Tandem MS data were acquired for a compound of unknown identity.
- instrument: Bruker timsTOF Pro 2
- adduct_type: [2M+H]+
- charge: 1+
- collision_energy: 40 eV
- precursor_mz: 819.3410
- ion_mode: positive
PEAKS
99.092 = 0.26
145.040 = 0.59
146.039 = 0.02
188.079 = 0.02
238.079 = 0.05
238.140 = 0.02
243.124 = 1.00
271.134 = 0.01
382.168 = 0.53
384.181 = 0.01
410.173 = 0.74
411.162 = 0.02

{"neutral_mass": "409.1663", "precursor_ion": "C40H41F2N14O4+", "fragments": "410.173 C20H21FN7O2+; 99.092 C5H11N2+", "formula": "C20H20FN7O2", "rdbe": "14", "groups": "amide, tertiary amine, benzene ring, piperazine, aryl fluoride", "smiles": "O=C(CN1CCN(C(=O)c2cccc(-n3cnnn3)c2)CC1)Nc1cccc(F)c1"}
